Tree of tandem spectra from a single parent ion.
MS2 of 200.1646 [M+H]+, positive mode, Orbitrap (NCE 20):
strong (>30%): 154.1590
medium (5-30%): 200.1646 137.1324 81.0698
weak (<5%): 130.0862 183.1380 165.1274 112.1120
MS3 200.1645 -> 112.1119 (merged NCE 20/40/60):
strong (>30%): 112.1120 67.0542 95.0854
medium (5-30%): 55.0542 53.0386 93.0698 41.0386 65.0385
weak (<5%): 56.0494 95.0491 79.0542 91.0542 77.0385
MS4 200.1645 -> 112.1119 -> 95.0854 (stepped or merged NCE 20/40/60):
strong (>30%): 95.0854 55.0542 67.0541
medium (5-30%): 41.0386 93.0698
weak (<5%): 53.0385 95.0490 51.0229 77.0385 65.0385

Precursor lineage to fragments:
C11H22NO2+ -(C4H8O2)-> C7H14N+ -(H3N)-> C7H11+
FORMULA	C11H21NO2
SMILES	CC1CCC(C(C)C)C(N)(C(=O)O)C1
